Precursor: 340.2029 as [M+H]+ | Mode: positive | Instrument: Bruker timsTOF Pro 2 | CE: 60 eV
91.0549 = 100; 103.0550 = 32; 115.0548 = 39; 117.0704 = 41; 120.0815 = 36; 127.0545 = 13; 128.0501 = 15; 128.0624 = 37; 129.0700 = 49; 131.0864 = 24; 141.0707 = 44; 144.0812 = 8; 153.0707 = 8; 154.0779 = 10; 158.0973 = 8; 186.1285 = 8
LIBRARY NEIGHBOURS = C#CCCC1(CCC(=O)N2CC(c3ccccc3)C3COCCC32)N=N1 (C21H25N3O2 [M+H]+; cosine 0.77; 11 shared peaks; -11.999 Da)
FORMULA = C20H25N3O2
FRAGMENTS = 141.0707 C11H9+; 129.0700 C10H9+; 117.0704 C9H9+; 115.0548 C9H7+; 91.0549 C7H7+
DIAGNOSTIC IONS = 91.0549 = benzyl/tropylium
SMILES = N#CC1(CNC(=O)N2CC(c3ccccc3)C3COCCC32)CCC1
